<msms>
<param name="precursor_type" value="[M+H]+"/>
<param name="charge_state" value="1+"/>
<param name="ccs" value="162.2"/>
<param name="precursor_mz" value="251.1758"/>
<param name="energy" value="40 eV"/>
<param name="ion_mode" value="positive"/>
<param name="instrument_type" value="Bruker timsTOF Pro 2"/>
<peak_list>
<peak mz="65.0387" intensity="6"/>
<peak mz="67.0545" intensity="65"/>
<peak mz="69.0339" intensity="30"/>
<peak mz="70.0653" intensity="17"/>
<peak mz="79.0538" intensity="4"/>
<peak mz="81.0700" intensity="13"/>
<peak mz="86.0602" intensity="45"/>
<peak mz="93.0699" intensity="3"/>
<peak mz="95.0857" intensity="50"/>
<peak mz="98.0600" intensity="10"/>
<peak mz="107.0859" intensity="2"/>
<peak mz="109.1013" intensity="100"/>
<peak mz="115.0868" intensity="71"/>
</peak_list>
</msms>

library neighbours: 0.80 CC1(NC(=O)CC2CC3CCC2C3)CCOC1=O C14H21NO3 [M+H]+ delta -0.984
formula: C14H22N2O2
fragments: 115.0868 C5H11N2O+; 109.1013 C8H13+; 67.0545 C5H7+
smiles: CC1(C(N)=O)CN(C(=O)CC2CC3CCC2C3)C1
name: 1-(2-{bicyclo[2.2.1]heptan-2-yl}acetyl)-3-methylazetidine-3-carboxamide
